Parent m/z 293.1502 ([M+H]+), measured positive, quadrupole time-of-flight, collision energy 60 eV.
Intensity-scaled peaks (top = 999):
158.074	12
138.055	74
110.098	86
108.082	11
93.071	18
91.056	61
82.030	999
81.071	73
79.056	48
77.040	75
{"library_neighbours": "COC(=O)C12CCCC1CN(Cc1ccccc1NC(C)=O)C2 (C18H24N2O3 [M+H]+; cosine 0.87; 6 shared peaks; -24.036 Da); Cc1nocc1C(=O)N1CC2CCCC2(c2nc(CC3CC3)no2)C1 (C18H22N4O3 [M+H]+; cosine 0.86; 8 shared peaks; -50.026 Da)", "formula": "C15H20N2O4", "smiles": "CCc1onc(C)c1C(=O)N1CC2CCCC2(C(=O)O)C1"}
